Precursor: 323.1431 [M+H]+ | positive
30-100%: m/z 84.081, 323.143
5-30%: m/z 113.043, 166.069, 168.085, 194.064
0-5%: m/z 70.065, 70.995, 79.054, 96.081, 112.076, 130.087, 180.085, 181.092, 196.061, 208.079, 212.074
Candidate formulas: C16H20ClFN4 (-0.7 ppm), C16H22N2O3S (+2.2 ppm), C17H15FN6 (+5.0 ppm), C11H22F4N2O2S (+6.2 ppm); 45 CHNOPSFCl formulas within 10 ppm. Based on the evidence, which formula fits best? C16H22N2O3S. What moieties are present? ester; amide; pyrrolidine; thiazole. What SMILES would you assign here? C1CCCC1c1nc(C)c(C(=O)OCC(=O)N2CCCC2)s1. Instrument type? Bruker timsTOF Pro 2. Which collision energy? stepped 20/40/60 eV. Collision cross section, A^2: 182.9.
